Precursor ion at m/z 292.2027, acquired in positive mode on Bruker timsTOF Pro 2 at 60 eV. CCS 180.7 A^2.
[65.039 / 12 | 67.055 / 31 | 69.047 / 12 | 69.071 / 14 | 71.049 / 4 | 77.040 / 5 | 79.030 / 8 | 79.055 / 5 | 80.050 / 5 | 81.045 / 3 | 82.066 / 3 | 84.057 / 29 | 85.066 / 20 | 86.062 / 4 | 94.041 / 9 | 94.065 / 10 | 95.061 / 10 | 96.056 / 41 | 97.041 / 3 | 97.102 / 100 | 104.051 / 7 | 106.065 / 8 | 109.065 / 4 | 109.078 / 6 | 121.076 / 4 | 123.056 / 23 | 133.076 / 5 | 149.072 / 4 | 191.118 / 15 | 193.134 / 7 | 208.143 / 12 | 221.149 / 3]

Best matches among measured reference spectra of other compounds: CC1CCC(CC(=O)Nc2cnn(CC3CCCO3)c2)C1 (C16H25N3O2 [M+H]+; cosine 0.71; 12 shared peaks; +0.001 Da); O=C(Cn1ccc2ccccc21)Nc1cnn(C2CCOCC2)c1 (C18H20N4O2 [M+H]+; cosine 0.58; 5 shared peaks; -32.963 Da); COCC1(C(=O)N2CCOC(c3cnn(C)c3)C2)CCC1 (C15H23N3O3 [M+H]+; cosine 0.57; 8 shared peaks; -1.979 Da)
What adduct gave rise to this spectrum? [M+H]+
Elemental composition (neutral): C16H25N3O2
Label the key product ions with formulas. 97.102 C7H13+, 96.056 C4H6N3+, 67.055 C5H7+
Structure, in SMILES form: CC1CCCC(C(=O)Nc2cnn(CC3CCCO3)c2)C1
